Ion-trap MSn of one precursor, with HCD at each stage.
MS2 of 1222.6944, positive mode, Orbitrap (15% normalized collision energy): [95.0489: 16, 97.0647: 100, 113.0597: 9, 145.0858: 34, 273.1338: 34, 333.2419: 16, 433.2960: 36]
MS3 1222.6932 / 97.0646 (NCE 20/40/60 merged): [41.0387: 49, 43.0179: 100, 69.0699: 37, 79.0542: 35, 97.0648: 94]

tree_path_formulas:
C60H104NO24+, minus C54H95NO23 gives C6H9O+
Q: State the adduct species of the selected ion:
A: [M+NH4]+
Q: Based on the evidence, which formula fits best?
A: C60H100O24
Q: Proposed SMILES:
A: CC=C(C)C(=O)OC(C)C1CCC2(O)C3CCC4CC(OC5CC(OC)C(OC6CC(OC)C(OC7CC(OC)C(OC8OC(C)C(OC9OC(CO)C(O)C(O)C9O)C(OC)C8O)C(C)O7)C(C)O6)C(C)O5)CCC4(C)C3C(O)C(O)C12C
